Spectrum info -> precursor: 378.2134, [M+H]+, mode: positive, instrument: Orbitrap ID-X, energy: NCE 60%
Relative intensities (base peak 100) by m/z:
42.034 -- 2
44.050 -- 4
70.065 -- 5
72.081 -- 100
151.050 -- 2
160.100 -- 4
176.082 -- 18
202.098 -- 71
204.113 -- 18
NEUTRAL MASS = 377.2063
PRECURSOR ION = C18H28N5O4+
FRAGMENTS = 204.113 C11H14N3O+; 202.098 C11H12N3O+; 176.082 C9H10N3O+; 160.100 C10H12N2+; 72.081 C4H10N+; 70.065 C4H8N+; 44.050 C2H6N+
FORMULA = C18H27N5O4
RDBE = 8
GROUPS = ester; methoxy; tertiary amine; urea; pyridine; piperazine; morpholine
SMILES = COC(=O)C1CN(C(=O)NCc2ccnc(N3CCN(C)CC3)c2)CCO1
